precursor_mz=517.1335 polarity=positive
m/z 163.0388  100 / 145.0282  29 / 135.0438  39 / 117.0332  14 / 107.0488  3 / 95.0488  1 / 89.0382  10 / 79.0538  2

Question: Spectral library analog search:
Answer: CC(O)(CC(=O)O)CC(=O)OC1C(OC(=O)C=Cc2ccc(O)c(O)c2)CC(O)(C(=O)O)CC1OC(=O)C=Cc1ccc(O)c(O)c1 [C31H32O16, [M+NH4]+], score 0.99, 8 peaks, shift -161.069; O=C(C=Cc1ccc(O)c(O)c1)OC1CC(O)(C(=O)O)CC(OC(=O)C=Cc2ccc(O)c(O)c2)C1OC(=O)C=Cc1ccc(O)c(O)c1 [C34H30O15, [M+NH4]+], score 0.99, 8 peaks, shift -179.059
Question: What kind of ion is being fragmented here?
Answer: [M+H]+
Question: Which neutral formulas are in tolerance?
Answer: C25H24O12 (-1.1 ppm), C14H26ClF4N6O6P (-2.7 ppm), C23H23F3O10 (+3.7 ppm), C23H23ClFN6O3P (+4.0 ppm); 284 CHNOPSFCl formulas within 5 ppm
Question: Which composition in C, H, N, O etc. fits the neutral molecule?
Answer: C25H24O12
Question: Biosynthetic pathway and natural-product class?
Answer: Shikimates and Phenylpropanoids / Phenylpropanoids (C6-C3)
Question: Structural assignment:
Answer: c1c(C=CC(=O)OC2(C(=O)O)CC(O)C(OC(=O)C=Cc3ccc(O)c(O)c3)C(O)C2)ccc(O)c1O
Question: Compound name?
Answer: 1,4-Dicaffeoylquinic acid
Question: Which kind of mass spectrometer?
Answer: Orbitrap ID-X
Question: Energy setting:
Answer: 60% (normalized)
